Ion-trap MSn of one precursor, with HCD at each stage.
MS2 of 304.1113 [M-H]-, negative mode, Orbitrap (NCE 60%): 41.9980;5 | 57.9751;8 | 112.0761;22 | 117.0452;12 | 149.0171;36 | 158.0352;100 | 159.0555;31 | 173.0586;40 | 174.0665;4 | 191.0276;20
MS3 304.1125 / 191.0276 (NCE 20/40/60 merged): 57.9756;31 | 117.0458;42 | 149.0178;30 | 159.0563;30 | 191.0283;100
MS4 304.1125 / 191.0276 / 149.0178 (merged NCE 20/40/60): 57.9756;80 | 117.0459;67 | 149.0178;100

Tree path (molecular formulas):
C15H18N3O2S-, minus C6H11NO gives C9H7N2OS-, minus C2H2O gives C7H5N2S-
{"formula": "C15H19N3O2S", "smiles": "CC(=O)Nc1ccc(NC(=S)NC(=O)C2CCCC2)cc1"}
